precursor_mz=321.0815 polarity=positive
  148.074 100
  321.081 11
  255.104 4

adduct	[M+H]+
formula	C16H17ClN2OS
instrument	Orbitrap ID-X
collision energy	NCE 30
